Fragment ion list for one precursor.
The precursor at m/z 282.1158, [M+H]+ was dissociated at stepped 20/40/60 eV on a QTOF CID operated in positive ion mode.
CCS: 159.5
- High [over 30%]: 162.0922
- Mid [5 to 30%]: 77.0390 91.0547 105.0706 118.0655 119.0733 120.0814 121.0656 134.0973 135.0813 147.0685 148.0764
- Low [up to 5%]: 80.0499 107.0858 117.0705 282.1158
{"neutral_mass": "281.1086", "precursor_ion": "C14H20NO3S+", "formula": "C14H19NO3S", "rdbe": "6", "smiles": "Cc1cc(C)c2c(c1)N(S(=O)(=O)C1(C)CC1)CCO2"}
